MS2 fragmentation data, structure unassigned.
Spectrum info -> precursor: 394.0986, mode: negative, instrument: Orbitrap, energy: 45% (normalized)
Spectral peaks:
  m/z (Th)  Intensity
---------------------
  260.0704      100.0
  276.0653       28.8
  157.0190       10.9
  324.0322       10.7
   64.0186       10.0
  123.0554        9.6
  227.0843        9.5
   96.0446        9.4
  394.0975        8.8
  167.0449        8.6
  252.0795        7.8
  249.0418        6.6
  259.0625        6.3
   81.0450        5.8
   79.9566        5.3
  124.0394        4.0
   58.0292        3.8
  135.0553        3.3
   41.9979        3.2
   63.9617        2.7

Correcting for [M-H]-, the parent compound comes out at 394.0986 + 1.0073 = 395.1059 Da.
Mass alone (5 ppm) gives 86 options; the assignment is C18H22ClN3O3S, error -2.9 ppm, RDBE 9.
Peak-by-peak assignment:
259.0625 C14H12ClN2O-, loss of C4H9NO2S
157.0190 C6H7NO2S-, loss of C12H14ClN2O
135.0553 C7H7N2O-, loss of C11H14ClNO2S
79.9566 O3S-, loss of C18H21ClN3
58.0292 C2H4NO-, loss of C16H17ClN2O2S
41.9979 CNO-, loss of C17H21ClN2O2S; cyanate
Here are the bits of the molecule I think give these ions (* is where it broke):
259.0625 *c1c(C)[nH]c(C(=O)NCc2ccccc2Cl)c1C
157.0190 *c1[nH]c(C)c(S(*)(=O)=O)c1C
135.0553 *NC(=O)c1[nH]c(C)c(*)c1C
58.0292 *CNC(*)=O
The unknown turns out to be N-[(2-CHLOROPHENYL)METHYL]-3,5-DIMETHYL-4-(PYRROLIDINE-1-SULFONYL)-1H-PYRROLE-2-CARBOXAMIDE; its formula is C18H22ClN3O3S and its SMILES is Cc1[nH]c(C(=O)NCc2ccccc2Cl)c(C)c1S(=O)(=O)N1CCCC1.
Likely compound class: Organic acids and derivatives > Carboxylic acids and derivatives > Carboxylic acid derivatives
